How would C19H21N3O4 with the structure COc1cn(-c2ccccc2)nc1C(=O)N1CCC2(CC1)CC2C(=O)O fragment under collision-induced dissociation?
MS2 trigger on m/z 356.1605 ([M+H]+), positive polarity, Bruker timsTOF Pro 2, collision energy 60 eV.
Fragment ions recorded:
m/z 77.0398/25 (C6H5+), 91.0553/5 (C7H7+), 103.0426/9 (C7H5N+), 104.0502/100 (C7H6N+), 116.0504/6 (C8H6N+), 118.0657/6 (C8H8N+), 141.0455/10 (C9H5N2+), 142.0529/3 (C9H6N2+), 158.0482/7 (C9H6N2O+), 159.0324/5, 186.0432/12 (C10H6N2O2+), 201.0664/94 (C11H9N2O2+)
